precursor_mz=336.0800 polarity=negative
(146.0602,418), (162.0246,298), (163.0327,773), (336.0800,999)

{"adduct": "[M-H]-", "neutral_mass": "337.0885", "formula": "C18H15N3O2S", "fragments": "163.0327 C8H7N2S-; 162.0246 C8H6N2S-; 146.0602 C9H8NO-", "smiles": "Cc1ccc2nc(NC(=O)Cc3noc4ccc(C)cc34)sc2c1", "instrument": "Orbitrap ID-X", "collision_energy": "merged NCE 20/30/60"}
